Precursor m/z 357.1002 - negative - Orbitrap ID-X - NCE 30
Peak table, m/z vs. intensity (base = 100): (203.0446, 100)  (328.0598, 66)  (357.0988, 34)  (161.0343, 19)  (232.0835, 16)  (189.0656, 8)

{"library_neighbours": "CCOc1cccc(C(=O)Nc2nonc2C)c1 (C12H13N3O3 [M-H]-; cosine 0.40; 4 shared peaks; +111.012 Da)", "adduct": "[M-H]-", "formula": "C19H19ClN2O3", "groups": "amide; lactam; benzene ring; aryl chloride", "smiles": "CCOc1ccc2c(c1)C(NC(C)=O)C(=O)N2Cc1cccc(Cl)c1"}
